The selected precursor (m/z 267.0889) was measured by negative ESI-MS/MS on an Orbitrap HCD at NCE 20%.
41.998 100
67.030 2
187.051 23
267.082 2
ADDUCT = [M-H]-
FORMULA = C14H12N4O2
FRAGMENTS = 187.051 C10H7N2O2-; 41.998 CNO-
RDBE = 11
GROUPS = amide, benzene ring, imidazole
SMILES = O=C(NCc1cnc[nH]1)c1cc(-c2ccccc2)no1
